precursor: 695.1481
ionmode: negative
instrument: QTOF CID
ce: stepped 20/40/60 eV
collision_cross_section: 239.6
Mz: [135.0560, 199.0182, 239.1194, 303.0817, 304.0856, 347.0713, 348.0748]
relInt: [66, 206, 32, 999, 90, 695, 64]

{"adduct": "[2M-H]-", "formula": "C16H16N2O5S", "fragments": "199.0182 C7H7N2O3S-", "smiles": "NC(=O)c1ccc(S(=O)(=O)NCc2ccccc2CC(=O)O)cc1"}
